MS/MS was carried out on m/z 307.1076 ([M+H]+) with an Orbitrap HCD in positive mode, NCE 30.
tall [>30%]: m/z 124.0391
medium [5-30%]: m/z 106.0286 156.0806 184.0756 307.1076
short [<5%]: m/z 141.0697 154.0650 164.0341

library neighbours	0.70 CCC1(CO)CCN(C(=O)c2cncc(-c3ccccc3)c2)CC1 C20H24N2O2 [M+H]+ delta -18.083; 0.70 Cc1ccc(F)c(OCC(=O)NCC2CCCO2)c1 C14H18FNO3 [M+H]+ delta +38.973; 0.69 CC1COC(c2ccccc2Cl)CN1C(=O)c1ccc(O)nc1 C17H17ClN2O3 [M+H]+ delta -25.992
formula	C18H14N2O3
rdbe	13
smiles	O=C(COC(=O)c1cccnc1)Nc1ccc2ccccc2c1
